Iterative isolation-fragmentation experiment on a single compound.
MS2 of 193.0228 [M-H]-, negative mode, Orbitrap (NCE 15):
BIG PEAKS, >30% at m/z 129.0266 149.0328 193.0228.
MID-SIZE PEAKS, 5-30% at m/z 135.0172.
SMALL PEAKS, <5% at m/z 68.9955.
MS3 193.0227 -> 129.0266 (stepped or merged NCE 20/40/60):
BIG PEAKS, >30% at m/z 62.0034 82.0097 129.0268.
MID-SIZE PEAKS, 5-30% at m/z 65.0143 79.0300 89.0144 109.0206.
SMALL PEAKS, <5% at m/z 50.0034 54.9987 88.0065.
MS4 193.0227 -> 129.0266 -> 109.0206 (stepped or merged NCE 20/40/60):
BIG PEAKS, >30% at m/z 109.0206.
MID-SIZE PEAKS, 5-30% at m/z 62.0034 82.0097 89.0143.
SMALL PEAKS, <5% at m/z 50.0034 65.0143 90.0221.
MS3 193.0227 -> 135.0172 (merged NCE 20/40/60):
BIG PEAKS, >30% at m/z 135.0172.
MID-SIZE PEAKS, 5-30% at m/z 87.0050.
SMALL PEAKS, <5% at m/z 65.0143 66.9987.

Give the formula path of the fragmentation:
C6H4F3N2O2- -(CHFO2)-> C5H3F2N2- -(FH)-> C5H2FN2-
C6H4F3N2O2- -(C2H2O2)-> C4H2F3N2-
Which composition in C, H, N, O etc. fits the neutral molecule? C6H5F3N2O2
2D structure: O=C(O)Cn1ccc(C(F)(F)F)n1
